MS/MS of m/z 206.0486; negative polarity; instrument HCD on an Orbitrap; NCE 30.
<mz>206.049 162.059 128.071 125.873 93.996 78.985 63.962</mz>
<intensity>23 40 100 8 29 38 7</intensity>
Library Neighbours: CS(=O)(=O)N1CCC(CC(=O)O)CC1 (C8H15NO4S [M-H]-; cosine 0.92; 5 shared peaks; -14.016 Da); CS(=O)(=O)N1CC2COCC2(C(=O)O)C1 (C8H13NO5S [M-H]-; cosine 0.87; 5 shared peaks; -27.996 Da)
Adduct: [M-H]-
Candidate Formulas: C7H13NO4S (-3.2 ppm), C8H14FNS2 (+3.4 ppm), C5H7F2N5O2 (-4.4 ppm); 5 CHNOPSFCl formulas within 5 ppm
Formula: C7H13NO4S
Fragments: 162.059 C6H12NO2S-; 128.071 C6H10NO2-; 93.996 CH4NO2S-; 78.985 CH3O2S-; 63.962 O2S-
Smiles: CS(=O)(=O)N1CCC(C(=O)O)CC1
